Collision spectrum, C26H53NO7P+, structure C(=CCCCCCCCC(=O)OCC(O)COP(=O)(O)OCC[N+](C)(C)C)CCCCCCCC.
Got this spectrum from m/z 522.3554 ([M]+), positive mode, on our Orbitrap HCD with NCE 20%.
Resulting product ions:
> 30 %: m/z 104.1068 / 184.0733 / 522.3549
5–30 %: m/z 444.3105 / 504.3442
